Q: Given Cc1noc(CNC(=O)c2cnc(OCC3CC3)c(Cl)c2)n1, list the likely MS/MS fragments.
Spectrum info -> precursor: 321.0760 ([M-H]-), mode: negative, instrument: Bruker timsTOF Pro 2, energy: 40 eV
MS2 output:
91.006 41
97.004 42
118.017 62
126.983 107
127.991 27
145.041 63
146.011 26
152.986 52
154.977 126
180.981 584
181.989 999
CCS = 183.8
